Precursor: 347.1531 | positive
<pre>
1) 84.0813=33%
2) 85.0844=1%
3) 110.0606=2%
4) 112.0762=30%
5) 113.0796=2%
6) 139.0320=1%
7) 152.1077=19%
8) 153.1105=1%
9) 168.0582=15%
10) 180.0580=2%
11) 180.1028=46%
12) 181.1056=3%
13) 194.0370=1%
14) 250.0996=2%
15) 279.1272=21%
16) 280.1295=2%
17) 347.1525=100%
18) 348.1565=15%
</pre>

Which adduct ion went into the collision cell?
[M+H]+
Monoisotopic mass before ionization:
346.1448
So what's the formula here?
C19H23ClN2O2
Major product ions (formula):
180.1028 C10H14NO2+; 112.0762 C6H10NO+; 84.0813 C5H10N+
Informative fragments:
84.0813 = tetrahydropyridinium (piperidine type)
Elucidated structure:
O=C(C1CCCN(C(=O)C2CC2)C1)N1CCc2ccc(Cl)cc2C1
Instrument:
Bruker timsTOF Pro 2
Collision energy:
20/40/60 eV combined
Collision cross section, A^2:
185.0
